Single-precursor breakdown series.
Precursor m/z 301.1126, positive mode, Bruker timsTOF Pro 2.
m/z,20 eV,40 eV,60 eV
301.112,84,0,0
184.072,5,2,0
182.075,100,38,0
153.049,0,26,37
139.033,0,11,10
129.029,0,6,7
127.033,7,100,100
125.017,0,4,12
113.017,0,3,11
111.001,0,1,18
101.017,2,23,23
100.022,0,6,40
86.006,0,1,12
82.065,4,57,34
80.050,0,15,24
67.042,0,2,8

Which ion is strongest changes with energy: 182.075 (C8H12N3S+) at the low end, 127.033 (C5H7N2S+) at the high end.
1. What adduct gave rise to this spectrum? [M+H]+
2. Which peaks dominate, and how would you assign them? 182.075 C8H12N3S+, 153.049 C7H9N2S+, 139.033 C6H7N2S+, 127.033 C5H7N2S+, 125.017 C5H5N2S+, 113.017 C4H5N2S+, 111.001 C4H3N2S+, 101.017 C3H5N2S+
3. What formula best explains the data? C15H16N4OS
4. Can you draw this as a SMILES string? c1ccc2oc(CN3CCN(c4nccs4)CC3)nc2c1
